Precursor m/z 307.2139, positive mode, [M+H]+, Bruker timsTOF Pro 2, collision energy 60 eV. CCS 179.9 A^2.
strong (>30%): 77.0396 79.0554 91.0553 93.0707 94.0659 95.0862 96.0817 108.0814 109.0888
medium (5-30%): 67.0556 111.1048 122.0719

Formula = C16H26N4O2
Precursor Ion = C16H27N4O2+
Smiles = COC1(C)CC(N(C)C(=O)C2CCc3[nH]nnc3C2)C1(C)C
